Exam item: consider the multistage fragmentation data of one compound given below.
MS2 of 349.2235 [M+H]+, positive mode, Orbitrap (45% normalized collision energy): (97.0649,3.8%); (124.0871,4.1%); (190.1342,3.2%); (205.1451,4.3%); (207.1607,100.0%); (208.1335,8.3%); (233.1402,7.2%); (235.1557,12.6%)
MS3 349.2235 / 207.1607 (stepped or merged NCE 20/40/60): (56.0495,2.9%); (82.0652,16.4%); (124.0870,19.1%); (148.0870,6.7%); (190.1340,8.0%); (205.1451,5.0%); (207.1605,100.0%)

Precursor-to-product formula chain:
C18H29N4O3+, minus C7H10O3 gives C11H19N4+
Best-fit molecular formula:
C18H28N4O3
Elucidated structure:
O=C(C(O)C1CCOCC1)N1CCC(c2nnc3n2CCCC3)CC1
